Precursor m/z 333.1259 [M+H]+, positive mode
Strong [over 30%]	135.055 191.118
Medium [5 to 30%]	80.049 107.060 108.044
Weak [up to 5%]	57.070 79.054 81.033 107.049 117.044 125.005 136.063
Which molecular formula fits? C17H20N2O3S. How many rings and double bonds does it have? 9. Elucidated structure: CCCCOc1ccc(C=NNS(=O)(=O)c2ccccc2)cc1. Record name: N'-(4-butoxybenzylidene)benzenesulfonohydrazide. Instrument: Orbitrap ID-X. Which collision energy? NCE 60%.
